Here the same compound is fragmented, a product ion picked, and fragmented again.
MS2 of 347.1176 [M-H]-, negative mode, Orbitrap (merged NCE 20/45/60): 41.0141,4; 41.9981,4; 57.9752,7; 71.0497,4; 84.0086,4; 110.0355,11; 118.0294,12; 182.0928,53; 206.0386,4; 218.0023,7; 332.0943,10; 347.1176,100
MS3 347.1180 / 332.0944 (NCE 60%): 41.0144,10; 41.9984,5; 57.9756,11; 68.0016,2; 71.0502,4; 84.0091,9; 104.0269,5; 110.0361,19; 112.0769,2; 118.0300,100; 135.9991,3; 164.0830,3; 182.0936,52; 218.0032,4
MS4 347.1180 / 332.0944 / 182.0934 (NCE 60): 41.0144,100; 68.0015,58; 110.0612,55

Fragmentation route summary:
C16H19N4O3S-, minus CH3 gives C15H16N4O3S-
Neutral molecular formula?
C16H20N4O3S
Compound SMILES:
c1cc(-c2nnc(NC(=O)N3CC(O)C(C)(C)C3)s2)ccc1OC
